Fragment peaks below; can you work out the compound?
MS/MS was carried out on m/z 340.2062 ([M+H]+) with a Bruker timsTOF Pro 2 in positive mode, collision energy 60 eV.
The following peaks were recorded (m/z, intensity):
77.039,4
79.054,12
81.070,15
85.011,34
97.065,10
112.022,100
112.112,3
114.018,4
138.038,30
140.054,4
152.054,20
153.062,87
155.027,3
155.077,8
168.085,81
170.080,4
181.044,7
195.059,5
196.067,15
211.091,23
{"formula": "C17H29N3O2S", "smiles": "CN(CC1CCCC1O)C(=O)NCCc1csc(C(C)(C)C)n1"}
